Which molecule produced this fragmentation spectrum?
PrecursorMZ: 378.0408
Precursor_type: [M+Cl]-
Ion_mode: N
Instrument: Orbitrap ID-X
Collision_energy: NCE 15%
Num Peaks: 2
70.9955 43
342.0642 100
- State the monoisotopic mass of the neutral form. 343.0715
- What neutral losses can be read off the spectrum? ClH (hydrogen chloride) to 342.0642
- Which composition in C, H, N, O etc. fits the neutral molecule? C13H12F3N5OS
- Annotation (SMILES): Cc1nnsc1C(=O)NC1CN(c2cc(C(F)(F)F)ccn2)C1
